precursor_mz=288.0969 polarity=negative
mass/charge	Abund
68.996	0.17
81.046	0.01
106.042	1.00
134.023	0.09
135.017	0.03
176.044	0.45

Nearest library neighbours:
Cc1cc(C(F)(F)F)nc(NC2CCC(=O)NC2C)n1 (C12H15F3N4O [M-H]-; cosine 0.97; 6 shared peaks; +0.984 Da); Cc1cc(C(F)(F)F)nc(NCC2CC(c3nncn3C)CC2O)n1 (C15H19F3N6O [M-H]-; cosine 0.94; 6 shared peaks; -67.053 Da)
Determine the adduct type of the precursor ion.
[M-H]-
Chemical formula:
C12H14F3N3O2
Peak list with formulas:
176.044 C6H5F3N3-, 106.042 C5H4N3-, 68.996 CF3-
Q: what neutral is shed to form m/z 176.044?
C6H8O2
Candidate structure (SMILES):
Cc1cc(C(F)(F)F)nc(NC2CCCC2C(=O)O)n1
MS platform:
Bruker timsTOF Pro 2
Which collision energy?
60 eV
CCS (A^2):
167.7
